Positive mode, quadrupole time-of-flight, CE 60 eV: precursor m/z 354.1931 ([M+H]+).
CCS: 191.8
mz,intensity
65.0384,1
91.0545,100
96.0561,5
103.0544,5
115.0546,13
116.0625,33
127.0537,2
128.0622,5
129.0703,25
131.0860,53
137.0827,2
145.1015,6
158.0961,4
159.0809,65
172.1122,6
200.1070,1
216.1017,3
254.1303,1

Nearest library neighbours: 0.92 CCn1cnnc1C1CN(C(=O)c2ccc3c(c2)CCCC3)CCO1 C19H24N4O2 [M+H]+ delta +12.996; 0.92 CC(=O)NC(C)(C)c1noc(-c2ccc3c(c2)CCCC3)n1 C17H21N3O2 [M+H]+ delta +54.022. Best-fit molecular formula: C19H23N5O2. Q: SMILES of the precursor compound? CNC(=O)C1Cn2c(C)nnc2CN1C(=O)c1ccc2c(c1)CCCC2.
